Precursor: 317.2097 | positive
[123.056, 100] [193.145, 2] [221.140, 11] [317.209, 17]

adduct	[M+H]+
formula	C16H24N6O
precursor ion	C16H25N6O+
smiles	Cc1nn(C)cc1C(=O)N1CCCCC1c1n[nH]c(C(C)C)n1
instrument	Bruker timsTOF Pro 2
collision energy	20/40/60 eV combined
ccs	178.0
